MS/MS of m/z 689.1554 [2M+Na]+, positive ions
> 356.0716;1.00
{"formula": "C14H14F3NO5", "rdbe": "7", "instrument": "Bruker timsTOF Pro 2", "collision_energy": "20/40/60 eV combined", "ccs": "252.1"}
